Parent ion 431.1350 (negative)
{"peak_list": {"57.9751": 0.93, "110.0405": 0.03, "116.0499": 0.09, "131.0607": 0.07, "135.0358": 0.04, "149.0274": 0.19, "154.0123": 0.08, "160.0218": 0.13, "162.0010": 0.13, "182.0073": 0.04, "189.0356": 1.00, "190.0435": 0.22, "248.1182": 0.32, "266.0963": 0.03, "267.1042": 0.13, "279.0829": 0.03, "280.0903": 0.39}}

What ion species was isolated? [M-H]-. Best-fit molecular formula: C24H21FN4OS. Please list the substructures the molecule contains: amide, thioether, benzene ring, aryl fluoride. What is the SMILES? O=C(CSc1nnc(Cc2ccccc2)n1Cc1ccccc1)Nc1ccc(F)cc1. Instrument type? Orbitrap ID-X. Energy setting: NCE 60.
